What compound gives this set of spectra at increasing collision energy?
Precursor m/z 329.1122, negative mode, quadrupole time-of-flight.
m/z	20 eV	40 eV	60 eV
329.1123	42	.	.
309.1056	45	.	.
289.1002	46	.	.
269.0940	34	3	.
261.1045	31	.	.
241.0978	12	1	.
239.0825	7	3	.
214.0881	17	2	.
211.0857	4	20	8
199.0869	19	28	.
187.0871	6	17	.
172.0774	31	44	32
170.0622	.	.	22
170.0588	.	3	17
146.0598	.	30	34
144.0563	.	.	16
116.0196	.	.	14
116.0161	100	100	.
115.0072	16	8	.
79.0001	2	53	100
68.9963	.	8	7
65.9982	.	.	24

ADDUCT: [M-H]-
FRAGMENTS: 309.1056 C15H15F2N2O3-; 289.1002 C15H14FN2O3-; 269.0940 C15H13N2O3-; 261.1045 C14H14FN2O2-; 241.0978 C14H13N2O2-; 211.0857 C13H11N2O-; 199.0869 C12H11N2O-; 187.0871 C11H11N2O-
FORMULA: C15H17F3N2O3
SMILES: FC(F)(F)COCC(=O)NC(C)c1ccc2c(c1)CCC(=O)N2
